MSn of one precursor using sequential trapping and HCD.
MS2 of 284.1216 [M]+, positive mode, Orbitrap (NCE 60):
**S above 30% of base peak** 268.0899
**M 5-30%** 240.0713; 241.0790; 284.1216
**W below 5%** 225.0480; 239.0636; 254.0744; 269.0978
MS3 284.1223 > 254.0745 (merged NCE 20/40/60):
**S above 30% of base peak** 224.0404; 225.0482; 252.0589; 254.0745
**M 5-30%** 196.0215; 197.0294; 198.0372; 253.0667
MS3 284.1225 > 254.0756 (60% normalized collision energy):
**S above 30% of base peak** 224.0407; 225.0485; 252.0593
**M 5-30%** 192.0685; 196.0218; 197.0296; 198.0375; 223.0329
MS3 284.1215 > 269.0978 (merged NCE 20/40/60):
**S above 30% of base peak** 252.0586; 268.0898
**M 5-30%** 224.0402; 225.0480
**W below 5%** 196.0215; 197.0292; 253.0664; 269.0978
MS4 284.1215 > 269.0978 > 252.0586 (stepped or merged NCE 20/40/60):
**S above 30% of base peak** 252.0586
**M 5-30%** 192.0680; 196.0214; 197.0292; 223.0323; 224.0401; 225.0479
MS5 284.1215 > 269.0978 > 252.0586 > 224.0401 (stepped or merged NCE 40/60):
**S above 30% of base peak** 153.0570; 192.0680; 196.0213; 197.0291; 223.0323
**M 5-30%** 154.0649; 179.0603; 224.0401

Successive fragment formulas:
C16H18N3S+ -(C2H6)-> C14H12N3S+
C16H18N3S+ -(C2H6)-> C14H12N3S+
C16H18N3S+ -(CH3)-> C15H15N3S+ -(CH5)-> C14H10N3S+ -(CH2N)-> C13H8N2S+
Which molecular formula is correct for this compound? C16H18N3S+
Identify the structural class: Benzothiazines
Which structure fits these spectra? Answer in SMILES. c1cc(=[N+](C)C)cc2sc3cc(N(C)C)ccc3nc1-2
